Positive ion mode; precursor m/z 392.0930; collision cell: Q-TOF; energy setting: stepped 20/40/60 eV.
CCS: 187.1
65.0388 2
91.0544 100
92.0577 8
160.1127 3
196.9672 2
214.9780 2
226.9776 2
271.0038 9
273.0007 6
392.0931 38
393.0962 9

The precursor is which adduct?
[M+H]+
So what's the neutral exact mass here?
391.0854
Formulas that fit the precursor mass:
C19H19Cl2N3O2 (+0.7 ppm), C18H19ClN3O3P (+1.2 ppm), C16H18N5O3PS (-2.7 ppm); 160 CHNOPSFCl formulas within 10 ppm
Formula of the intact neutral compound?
C19H19Cl2N3O2
RDBE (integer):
11
Functional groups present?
alcohol; tertiary amine; benzene ring; pyrimidine; aryl chloride
Candidate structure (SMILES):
CN(Cc1ccccc1)CC(O)Cn1cnc2c(Cl)cc(Cl)cc2c1=O
